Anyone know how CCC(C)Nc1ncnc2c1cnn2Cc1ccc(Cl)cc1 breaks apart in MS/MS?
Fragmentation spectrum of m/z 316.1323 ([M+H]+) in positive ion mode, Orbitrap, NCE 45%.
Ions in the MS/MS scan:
57.070;0.07
125.015;0.76
148.062;0.04
224.093;0.09
260.069;1.00
316.132;0.04
